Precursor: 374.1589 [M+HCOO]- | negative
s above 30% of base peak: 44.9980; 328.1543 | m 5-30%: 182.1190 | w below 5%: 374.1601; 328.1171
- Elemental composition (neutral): C17H22F3NO2
- PRECURSOR_FORMULA: C18H23F3NO4-
- Can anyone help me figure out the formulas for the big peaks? 328.1543 C17H21F3NO2-, 182.1190 C10H16NO2-
- What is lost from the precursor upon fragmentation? CH2O2 (formic acid from the adduct) to 328.1543
- Assigned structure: O=C(CC1CCCCC1)NCC(O)c1ccc(C(F)(F)F)cc1
- Instrument: Orbitrap ID-X
- Energy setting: NCE 20
